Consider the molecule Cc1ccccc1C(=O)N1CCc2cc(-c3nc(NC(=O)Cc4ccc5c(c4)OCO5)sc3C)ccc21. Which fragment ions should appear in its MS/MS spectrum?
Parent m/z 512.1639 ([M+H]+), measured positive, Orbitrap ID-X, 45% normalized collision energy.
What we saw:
350.132 = 100 C20H20N3OS+
119.049 = 68 C8H7O+
135.043 = 33 C8H7O2+
230.075 = 5 C12H12N3S+
